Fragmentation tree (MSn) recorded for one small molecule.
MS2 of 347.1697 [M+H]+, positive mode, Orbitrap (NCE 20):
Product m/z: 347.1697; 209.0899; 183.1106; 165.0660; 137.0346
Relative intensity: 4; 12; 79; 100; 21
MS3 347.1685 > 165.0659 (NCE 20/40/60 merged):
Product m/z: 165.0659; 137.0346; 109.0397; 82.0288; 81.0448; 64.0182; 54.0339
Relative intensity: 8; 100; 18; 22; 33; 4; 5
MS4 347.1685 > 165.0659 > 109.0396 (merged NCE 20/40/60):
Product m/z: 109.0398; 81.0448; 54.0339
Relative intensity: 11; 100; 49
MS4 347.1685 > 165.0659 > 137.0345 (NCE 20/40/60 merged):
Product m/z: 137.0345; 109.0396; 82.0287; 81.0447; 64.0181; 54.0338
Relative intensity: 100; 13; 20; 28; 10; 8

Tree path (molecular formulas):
C15H22F3N4O2+ -(C7H13F3N2)-> C8H9N2O2+ -(C3H4O)-> C5H5N2O+
C15H22F3N4O2+ -(C7H13F3N2)-> C8H9N2O2+ -(C2H4)-> C6H5N2O2+
FORMULA	C15H21F3N4O2
SMILES	CC1CN(C(=O)Nc2cccnc2OCC)CCN1CC(F)(F)F
